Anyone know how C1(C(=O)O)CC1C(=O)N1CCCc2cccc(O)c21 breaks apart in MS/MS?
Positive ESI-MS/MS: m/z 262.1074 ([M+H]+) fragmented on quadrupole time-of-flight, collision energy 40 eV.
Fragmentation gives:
mz,intensity,formula
85.029,12,C4H5O2+
92.050,4,C6H6N+
94.066,9,C6H8N+
103.057,4,
113.024,46,C5H5O3+
115.053,4,C9H7+
117.058,5,C8H7N+
122.061,89,C7H8NO+
132.045,49,C8H6NO+
132.081,8,C9H10N+
133.067,7,C9H9O+
134.062,4,C8H8NO+
148.041,5,C8H6NO2+
148.078,12,C9H10NO+
149.084,11,C9H11NO+
150.092,80,C9H12NO+
160.038,4,C9H6NO2+
160.077,100,C10H10NO+
162.054,3,C9H8NO2+
188.071,65,C11H10NO2+
Ion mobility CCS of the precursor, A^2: 157.8
